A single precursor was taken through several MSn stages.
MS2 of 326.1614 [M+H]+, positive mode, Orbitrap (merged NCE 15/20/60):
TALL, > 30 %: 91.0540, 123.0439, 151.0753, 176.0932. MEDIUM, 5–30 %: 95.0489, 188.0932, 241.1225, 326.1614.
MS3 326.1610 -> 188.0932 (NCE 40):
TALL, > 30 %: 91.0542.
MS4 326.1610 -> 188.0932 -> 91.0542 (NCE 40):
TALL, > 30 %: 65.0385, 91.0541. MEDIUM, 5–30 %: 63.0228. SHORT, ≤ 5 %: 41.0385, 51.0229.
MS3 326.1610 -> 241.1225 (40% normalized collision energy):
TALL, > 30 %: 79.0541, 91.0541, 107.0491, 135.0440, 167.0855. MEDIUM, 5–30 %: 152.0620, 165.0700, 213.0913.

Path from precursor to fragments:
C17H20N5O2+ -(C8H10O2)-> C9H10N5+ -(C2H3N5)-> C7H7+
C17H20N5O2+ -(CH3N5)-> C16H17O2+
formula: C17H19N5O2
smiles: CCOc1cccc(CNc2nn[nH]n2)c1OCc1ccccc1
name: N-[2-(benzyloxy)-3-ethoxybenzyl]-1H-tetrazol-5-amine
